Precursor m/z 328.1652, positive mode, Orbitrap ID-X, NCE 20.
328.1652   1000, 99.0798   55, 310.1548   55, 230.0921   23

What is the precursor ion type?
[M+H]+
Write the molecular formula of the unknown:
C18H21N3O3
What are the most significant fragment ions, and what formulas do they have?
310.1548 C18H20N3O2+, 99.0798 C6H11O+
Detected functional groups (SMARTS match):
amide, pyridine
Structure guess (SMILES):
C1(COc2ccc(C(=O)Nc3cccc(C)n3)cn2)CCOCC1
